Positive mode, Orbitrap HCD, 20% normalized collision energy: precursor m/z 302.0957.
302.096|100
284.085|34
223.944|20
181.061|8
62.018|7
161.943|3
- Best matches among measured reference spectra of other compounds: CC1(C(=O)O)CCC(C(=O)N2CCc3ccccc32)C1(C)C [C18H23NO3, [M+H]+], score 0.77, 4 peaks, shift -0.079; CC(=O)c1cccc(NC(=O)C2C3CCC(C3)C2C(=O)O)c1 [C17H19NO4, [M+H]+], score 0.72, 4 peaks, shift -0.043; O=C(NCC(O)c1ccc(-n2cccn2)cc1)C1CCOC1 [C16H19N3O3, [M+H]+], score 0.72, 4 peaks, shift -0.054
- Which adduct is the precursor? [M+H]+
- Formula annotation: C15H15N3O2S
- SMILES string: CSc1ccccc1NC(=O)c1cc2c(nn1)CCOC2
- Any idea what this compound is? N-[2-(methylsulfanyl)phenyl]-5H,7H,8H-pyrano[4,3-c]pyridazine-3-carboxamide
